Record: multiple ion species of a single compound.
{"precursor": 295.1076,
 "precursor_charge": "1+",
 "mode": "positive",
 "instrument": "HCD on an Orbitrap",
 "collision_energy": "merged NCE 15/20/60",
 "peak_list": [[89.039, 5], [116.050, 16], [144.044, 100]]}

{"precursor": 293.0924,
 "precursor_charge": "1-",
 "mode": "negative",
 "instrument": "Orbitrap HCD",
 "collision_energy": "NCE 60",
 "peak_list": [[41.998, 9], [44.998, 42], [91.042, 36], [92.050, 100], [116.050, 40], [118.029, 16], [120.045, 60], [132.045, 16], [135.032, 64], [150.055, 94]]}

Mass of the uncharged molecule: 294.1003 from 295.1076 as [M+H]+; 294.0997 from 293.0924 as [M-H]-.
Formula: C17H14N2O3
Fragments: from the [M+H]+ precursor, 144.044 C9H6NO+, 116.050 C8H6N+, 89.039 C7H5+
Class: Benzene and substituted derivatives
Smiles: COC(=O)c1ccccc1NC(=O)c1c[nH]c2ccccc12
Name: Cephalandole B
